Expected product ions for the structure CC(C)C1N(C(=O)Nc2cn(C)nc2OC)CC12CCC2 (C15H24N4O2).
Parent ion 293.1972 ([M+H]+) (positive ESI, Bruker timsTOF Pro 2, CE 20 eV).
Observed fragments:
**dominant, > 30 %** 154.062 [C6H8N3O2+] / 293.197 [C15H25N4O2+]
**intermediate, 5–30 %** 123.117 [C9H15+] / 140.144 [C9H18N+] / 183.088 [C7H11N4O2+]
**minor, ≤ 5 %** 81.070 [C6H9+] / 128.083 [C5H10N3O+] / 171.088 [C6H11N4O2+]
Ion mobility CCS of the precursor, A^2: 172.6
